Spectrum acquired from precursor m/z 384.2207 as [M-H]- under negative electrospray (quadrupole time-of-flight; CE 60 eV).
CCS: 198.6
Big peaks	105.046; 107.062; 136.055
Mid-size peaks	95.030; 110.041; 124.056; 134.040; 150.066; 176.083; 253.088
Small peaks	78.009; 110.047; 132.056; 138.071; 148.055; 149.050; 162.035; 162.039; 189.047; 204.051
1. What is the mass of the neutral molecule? 385.2278
2. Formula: C21H28FN5O
3. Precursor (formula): C21H27FN5O-
4. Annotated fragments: 136.055 C8H7FN-; 134.040 C8H5FN-; 124.056 C7H7FN-; 107.062 C6H7N2-; 105.046 C6H5N2-
5. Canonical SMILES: CCN1CCN(c2ccc(F)cc2C(C)NC(=O)c2n[nH]c3c2CCC3)CC1
